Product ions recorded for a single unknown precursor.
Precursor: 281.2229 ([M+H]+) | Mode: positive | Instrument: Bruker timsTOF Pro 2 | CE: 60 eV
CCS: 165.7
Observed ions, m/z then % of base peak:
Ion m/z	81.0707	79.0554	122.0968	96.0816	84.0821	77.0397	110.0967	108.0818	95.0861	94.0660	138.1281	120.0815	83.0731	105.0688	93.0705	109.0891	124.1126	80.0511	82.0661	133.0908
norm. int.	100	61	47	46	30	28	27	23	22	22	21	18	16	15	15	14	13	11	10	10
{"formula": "C16H28N2O2", "smiles": "COC1CCN(C(=O)N2CCCC23CCCCC3)CC1"}
